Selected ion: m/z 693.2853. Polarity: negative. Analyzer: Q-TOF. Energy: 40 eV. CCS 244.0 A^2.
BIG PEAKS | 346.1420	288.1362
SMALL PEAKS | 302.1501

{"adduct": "[2M-H]-", "formula": "C17H21N3O5", "groups": "carboxylic acid; amide; urea; benzene ring; piperidine", "smiles": "O=C(O)COc1ccc(C(=O)N2CCCC(N3CCNC3=O)C2)cc1"}
